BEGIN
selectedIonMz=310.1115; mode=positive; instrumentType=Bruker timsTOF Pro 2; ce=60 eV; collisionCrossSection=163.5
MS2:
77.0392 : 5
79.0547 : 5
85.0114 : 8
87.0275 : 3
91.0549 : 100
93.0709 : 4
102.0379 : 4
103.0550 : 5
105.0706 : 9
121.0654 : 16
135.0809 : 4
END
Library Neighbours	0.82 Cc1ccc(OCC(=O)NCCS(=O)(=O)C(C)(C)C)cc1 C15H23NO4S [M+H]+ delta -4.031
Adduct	[M+H]+
Neutral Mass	309.1035
Formula	C15H19NO4S
Rdbe	7
Smiles	COc1ccccc1CCC(=O)NC1(C(=O)O)CCSC1
